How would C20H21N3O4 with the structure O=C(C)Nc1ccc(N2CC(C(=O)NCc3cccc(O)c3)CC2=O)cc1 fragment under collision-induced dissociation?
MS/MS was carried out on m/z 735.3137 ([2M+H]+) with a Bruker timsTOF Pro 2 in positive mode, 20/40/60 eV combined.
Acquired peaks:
107.0495 48 C7H7O+, 163.0873 364 C9H11N2O+, 206.0818 95 C11H12NO3+, 269.1281 46 C16H17N2O2+, 326.1507 36 C18H20N3O3+, 368.1613 1000 C20H22N3O4+, 735.3159 37
Collision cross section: 259.8
